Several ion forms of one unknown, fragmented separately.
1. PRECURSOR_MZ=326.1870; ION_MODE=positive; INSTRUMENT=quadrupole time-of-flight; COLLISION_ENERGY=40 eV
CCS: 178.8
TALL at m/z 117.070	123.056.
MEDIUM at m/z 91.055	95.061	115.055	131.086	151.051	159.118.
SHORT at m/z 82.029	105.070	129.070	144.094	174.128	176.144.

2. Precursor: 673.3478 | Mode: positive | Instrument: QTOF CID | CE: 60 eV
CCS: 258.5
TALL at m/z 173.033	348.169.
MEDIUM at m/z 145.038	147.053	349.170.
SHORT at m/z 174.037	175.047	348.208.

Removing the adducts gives 325.1797 from 326.1870 as [M+H]+; 325.1793 from 673.3478 as [2M+Na]+.
From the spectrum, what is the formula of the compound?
C19H23N3O2
Product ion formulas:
from the [2M+Na]+ precursor, 348.169 C19H23N3NaO2+; 173.033 C7H6N2NaO2+; 147.053 C6H8N2NaO+; 145.038 C6H6N2NaO+
Any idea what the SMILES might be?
Cc1nc(C(=O)N2CCc3ccccc3C2CCC)c(=O)[nH]c1C
State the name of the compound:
5,6-dimethyl-3-(1-propyl-1,2,3,4-tetrahydroisoquinoline-2-carbonyl)-1,2-dihydropyrazin-2-one
